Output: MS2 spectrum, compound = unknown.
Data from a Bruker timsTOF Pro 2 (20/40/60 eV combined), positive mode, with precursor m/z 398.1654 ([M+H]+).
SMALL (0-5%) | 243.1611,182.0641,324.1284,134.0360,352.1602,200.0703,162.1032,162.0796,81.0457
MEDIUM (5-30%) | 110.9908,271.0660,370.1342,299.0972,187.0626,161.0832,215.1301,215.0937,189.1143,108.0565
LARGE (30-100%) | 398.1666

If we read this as [M+H]+, the neutral should be 398.1654 - 1.0073 = 397.1581 Da.
107 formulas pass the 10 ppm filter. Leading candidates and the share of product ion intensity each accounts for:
C15H26F2N3O5P +0.8 ppm, 97%
C11H25FN9O2PS +1.9 ppm, 100%
C18H28N3O3PS -2.0 ppm, 98%
C20H23N5O2S +2.2 ppm, 100%
C16H28FNO7S +2.7 ppm, 95%
Equal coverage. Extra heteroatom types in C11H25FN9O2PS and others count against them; C20H23N5O2S stands (+2.2 ppm, RDBE 12).
Sub-formulas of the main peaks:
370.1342 C18H20N5O2S+, loss of ethylene (C2H4)
215.1301 C12H15N4+, loss of C8H9NO2S
215.0937 C11H11N4O+, loss of C9H13NOS
189.1143 C10H13N4+, loss of C10H11NO2S
187.0626 C9H7N4O+, loss of C11H17NOS
161.0832 C8H9N4+, loss of C12H15NO2S
110.9908 C5H3OS+, loss of C15H21N5O
Fragment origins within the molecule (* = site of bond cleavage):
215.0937 *C(=O)Nc1ccc2nnc(C3CCC3)n2c1
189.1143 *Nc1ccc2nnc(C3CCC3)n2c1
110.9908 *C(=O)c1cccs1
Confirmed: CC(C)C(NC(=O)c1cccs1)C(=O)Nc1ccc2nnc(C3CCC3)n2c1 (C20H23N5O2S).
